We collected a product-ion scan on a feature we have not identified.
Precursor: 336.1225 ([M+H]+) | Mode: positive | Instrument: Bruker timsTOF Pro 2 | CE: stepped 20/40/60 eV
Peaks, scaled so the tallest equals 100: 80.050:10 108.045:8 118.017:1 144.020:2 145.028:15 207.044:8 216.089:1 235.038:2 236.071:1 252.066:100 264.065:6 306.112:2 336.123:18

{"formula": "C15H18ClN5O2", "smiles": "Nc1ncnc(NCc2ccnc(OC3CCOCC3)c2)c1Cl", "name": "5-chloro-N4-{[2-(oxan-4-yloxy)pyridin-4-yl]methyl}pyrimidine-4,6-diamine"}
